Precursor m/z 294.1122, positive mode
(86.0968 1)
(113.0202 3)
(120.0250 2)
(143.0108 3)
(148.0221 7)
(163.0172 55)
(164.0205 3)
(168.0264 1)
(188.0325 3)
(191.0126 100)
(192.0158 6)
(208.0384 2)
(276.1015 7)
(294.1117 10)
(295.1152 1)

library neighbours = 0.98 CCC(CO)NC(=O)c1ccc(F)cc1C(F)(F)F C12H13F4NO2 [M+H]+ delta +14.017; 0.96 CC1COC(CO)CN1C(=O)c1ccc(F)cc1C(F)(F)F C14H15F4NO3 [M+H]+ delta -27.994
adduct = [M+H]+
neutral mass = 293.1039
formula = C13H15F4NO2
groups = amide, alcohol, benzene ring, trifluoromethyl, aryl fluoride
smiles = c1(C(=O)NC(CO)C(C)C)ccc(F)cc1C(F)(F)F
name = 4-fluoro-N-[(2S)-1-hydroxy-3-methylbutan-2-yl]-2-(trifluoromethyl)benzamide
instrument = Bruker timsTOF Pro 2
collision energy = stepped 20/40/60 eV
ccs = 156.3
